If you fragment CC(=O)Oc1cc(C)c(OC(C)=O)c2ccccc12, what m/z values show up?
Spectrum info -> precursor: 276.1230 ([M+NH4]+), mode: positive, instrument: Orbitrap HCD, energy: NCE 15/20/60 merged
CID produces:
43.018  56,
91.054  34,
128.062  75,
129.070  582,
131.086  63,
147.080  102,
157.065  804,
160.052  255,
175.076  918,
217.086  1000,
276.123  116
